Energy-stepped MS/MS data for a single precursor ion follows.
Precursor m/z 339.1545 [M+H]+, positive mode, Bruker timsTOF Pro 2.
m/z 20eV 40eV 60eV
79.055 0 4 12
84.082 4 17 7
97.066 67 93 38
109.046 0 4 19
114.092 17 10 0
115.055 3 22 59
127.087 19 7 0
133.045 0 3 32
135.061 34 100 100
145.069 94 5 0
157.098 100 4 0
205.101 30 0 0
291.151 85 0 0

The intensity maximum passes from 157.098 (C7H13N2O2+) at low energy to 135.061 (C9H8F+) at high energy.
{"fragments": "291.151 C16H20FN2O2+; 157.098 C7H13N2O2+; 145.069 C7H13OS+; 135.061 C9H8F+; 133.045 C9H6F+; 127.087 C6H11N2O+; 114.092 C6H12NO+; 109.046 C7H6F+", "formula": "C17H23FN2O2S", "smiles": "CSC1(CNC(=O)NC2CCc3ccc(F)cc32)CCOCC1", "name": "3-(6-fluoro-2,3-dihydro-1H-inden-1-yl)-1-{[4-(methylsulfanyl)oxan-4-yl]methyl}urea"}
